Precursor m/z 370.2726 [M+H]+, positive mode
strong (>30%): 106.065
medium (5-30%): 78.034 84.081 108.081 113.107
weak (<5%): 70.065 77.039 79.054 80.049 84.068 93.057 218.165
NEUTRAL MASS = 369.2641
CANDIDATE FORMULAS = C19H36ClN5 (-1.6 ppm), C20H31N7 (+3.3 ppm), C16H36FN3O5 (+3.9 ppm), C13H36N7O3P (+9.7 ppm); 19 CHNOPSFCl formulas within 10 ppm
FORMULA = C20H31N7
SMILES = CC(c1cccnc1)N1CCN(C(C)c2nnnn2C2CCCCC2)CC1
INSTRUMENT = Bruker timsTOF Pro 2
COLLISION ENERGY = 60 eV
CCS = 192.4
